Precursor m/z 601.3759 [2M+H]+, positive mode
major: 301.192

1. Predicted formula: C18H24N2O2
2. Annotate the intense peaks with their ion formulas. 301.192 C18H25N2O2+
3. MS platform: Bruker timsTOF Pro 2
4. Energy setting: 20 eV
5. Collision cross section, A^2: 245.1
